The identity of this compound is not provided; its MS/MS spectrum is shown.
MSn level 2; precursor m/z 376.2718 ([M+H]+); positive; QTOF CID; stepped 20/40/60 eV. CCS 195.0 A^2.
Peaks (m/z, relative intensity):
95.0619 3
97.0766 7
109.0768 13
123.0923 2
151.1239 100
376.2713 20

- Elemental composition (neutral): C20H33N5O2
- SMILES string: C1CC(C(NCc2cn(C)nc2C(C)(C)C)c2nc(C(C)C)no2)CCO1
